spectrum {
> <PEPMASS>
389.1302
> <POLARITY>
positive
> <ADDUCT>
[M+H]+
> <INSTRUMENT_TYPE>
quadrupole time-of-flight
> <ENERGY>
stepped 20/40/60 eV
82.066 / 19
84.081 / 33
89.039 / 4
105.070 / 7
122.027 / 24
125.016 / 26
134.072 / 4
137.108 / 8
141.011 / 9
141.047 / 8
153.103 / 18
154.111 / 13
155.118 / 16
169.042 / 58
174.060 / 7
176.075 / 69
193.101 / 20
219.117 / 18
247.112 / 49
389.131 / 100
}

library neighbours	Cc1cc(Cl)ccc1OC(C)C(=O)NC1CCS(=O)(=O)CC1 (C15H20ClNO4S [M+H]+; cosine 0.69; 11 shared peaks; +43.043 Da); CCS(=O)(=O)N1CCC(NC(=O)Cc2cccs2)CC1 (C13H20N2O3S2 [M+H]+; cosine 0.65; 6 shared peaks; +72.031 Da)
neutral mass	388.1224
candidate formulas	C17H25ClN2O4S (+1.5 ppm), C18H21ClN6S (-2.0 ppm), C16H22F2N4OS2 (+6.7 ppm); 147 CHNOPSFCl formulas within 10 ppm
formula	C17H25ClN2O4S
precursor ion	C17H26ClN2O4S+
diagnostic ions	125.016 = chlorobenzyl, 84.081 = tetrahydropyridinium (piperidine type)
smiles	CCS(=O)(=O)N1CCC(NC(=O)C(C)Oc2ccc(Cl)cc2C)CC1
